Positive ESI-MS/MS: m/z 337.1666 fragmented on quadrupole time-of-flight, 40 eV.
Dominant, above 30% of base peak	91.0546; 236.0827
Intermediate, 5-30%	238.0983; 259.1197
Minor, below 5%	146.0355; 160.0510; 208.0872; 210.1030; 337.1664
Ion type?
[M+H]+
Give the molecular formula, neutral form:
C19H20N4O2
Compound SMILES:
O=C(NCC1CCCO1)c1cnc2c(cnn2Cc2ccccc2)c1
